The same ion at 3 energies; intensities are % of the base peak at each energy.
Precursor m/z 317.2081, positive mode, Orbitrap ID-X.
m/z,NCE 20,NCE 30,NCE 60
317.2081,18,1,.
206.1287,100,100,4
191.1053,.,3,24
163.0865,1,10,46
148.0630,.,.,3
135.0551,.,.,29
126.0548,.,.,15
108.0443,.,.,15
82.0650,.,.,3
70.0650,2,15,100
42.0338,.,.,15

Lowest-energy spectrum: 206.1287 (C11H16N3O+) on top. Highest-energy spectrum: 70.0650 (C4H8N+) on top.
adduct: [M+H]+
formula: C16H24N6O
smiles: CCn1c(C)nnc1CN1CCN(c2cncc(OC)c2)CC1
